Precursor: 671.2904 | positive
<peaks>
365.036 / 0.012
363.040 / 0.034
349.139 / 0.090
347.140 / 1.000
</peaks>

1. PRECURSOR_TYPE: [2M+Na]+
2. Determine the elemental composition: C16H24N2O3S
3. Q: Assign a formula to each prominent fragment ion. 347.140 C16H24N2NaO3S+
4. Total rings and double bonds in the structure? 6
5. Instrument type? Bruker timsTOF Pro 2
6. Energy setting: 40 eV
7. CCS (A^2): 247.0
